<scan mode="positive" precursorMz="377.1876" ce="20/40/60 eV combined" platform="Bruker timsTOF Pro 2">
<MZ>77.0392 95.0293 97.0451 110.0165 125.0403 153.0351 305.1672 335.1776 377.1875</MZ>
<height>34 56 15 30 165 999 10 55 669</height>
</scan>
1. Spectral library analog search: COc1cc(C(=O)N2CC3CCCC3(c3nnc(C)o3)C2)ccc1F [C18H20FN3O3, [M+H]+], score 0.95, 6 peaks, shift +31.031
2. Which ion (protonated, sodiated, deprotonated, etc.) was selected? [M+H]+
3. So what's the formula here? C20H25FN2O4
4. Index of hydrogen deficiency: 9
5. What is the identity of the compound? 1-[(3aR,6aS)-1'-(4-fluoro-3-methoxybenzoyl)-hexahydrospiro[furo[3,4-b]pyrrole-3,4'-piperidin]-1-yl]ethan-1-one
6. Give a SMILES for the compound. C1CC2(CCN1C(=O)c1ccc(F)c(OC)c1)CN(C(C)=O)C1COCC12
